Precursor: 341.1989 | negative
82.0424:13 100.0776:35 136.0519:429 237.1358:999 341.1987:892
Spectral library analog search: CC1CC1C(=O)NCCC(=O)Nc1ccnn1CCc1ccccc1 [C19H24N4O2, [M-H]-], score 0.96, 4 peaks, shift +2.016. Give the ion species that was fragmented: [M-H]-. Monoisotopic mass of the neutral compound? 342.2056. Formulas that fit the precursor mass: C19H26N4O2 (+1.8 ppm), C19H34OS2 (+3.1 ppm), C14H26F4N4O (+5.6 ppm); 33 CHNOPSFCl formulas within 10 ppm. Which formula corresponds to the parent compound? C19H26N4O2. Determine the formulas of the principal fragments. 237.1358 C11H17N4O2-, 136.0519 C6H6N3O-, 100.0776 C5H10NO-. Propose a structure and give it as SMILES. CC(C)(C)C(=O)NCCC(=O)Nc1ccnn1CCc1ccccc1. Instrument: Bruker timsTOF Pro 2. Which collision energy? 20 eV. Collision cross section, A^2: 191.8.
